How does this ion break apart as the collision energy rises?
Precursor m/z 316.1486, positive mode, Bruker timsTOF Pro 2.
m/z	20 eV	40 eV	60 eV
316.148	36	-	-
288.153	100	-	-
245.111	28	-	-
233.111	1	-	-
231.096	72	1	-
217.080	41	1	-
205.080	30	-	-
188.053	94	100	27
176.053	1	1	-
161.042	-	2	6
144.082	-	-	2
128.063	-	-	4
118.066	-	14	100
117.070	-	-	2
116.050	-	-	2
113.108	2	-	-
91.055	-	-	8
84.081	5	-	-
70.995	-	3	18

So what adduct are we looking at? [M+H]+. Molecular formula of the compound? C17H21N3OS. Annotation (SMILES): N1(Cc2csc(-c3ccc(C)cc3)n2)CCCNC(=O)C1C.
